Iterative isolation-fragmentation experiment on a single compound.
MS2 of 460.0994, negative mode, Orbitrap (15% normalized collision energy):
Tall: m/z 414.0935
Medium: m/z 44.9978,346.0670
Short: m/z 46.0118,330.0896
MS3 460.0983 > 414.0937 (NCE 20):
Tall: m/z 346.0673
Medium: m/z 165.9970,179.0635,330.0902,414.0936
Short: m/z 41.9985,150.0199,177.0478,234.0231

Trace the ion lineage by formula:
C23H23ClNO5S- -(CH2O2)-> C22H21ClNO3S-
Which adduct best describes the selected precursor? [M+HCOO]-
Molecular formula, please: C22H22ClNO3S
Proposed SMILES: O=C(NCC(O)(c1ccsc1)c1ccco1)C1(c2ccc(Cl)cc2)CCCC1
